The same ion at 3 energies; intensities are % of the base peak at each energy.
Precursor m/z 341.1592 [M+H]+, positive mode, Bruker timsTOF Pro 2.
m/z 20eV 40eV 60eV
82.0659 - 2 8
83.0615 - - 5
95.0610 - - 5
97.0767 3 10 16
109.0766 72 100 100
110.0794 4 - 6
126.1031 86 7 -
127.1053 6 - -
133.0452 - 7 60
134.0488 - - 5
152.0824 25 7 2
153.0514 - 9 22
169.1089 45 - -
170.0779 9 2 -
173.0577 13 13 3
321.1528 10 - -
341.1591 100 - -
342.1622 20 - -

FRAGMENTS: 173.0577 C9H8F3+; 169.1089 C7H13N4O+; 153.0514 C9H7F2+; 152.0824 C7H10N3O+; 133.0452 C9H6F+; 126.1031 C6H12N3+; 97.0767 C5H9N2+
FORMULA: C16H19F3N4O
SMILES: FC(F)(F)c1ccc(C(C)NC(=O)NCCc2ccnn2C)cc1
